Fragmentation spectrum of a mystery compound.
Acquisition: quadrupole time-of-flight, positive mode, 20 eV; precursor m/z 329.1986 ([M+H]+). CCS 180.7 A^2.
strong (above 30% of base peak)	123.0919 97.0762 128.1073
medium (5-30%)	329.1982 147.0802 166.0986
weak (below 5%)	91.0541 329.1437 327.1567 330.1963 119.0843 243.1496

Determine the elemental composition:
C18H24N4O2
Groups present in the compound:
urea, benzene ring, pyrazole
Molecular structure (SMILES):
C=CCOc1ccccc1CNC(=O)NC(C)c1cn(C)nc1C
Molecule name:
3-[1-(1,3-dimethyl-1H-pyrazol-4-yl)ethyl]-1-{[2-(prop-2-en-1-yloxy)phenyl]methyl}urea
